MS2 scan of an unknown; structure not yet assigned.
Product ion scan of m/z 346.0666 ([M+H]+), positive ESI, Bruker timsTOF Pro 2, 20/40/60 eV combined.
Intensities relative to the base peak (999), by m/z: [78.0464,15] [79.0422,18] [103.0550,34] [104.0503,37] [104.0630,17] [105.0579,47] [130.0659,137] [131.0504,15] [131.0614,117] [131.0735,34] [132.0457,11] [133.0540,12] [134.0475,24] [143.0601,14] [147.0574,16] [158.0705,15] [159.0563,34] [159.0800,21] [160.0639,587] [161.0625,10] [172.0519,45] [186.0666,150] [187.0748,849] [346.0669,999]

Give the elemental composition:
C16H12FN3O3S
Give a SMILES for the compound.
O=c1ccc(-c2cccc(NS(=O)(=O)c3cccc(F)c3)c2)n[nH]1
Any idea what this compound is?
3-fluoro-N-[3-(6-oxo-1,6-dihydropyridazin-3-yl)phenyl]benzene-1-sulfonamide
